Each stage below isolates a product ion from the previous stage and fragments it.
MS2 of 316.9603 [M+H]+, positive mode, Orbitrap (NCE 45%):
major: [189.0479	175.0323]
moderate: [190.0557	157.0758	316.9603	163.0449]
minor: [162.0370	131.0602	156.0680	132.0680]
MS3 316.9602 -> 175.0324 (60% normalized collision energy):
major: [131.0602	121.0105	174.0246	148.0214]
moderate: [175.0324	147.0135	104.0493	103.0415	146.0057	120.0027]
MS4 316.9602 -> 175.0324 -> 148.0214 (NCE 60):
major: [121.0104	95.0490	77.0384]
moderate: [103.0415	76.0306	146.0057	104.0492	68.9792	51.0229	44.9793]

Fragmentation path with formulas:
C10H10IN2S+ -(CH3I)-> C9H7N2S+ -(CHN)-> C8H6NS+
Q: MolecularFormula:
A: C10H9IN2S
Q: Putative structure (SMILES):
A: Cc1sc(C)c(-c2ccncn2)c1I
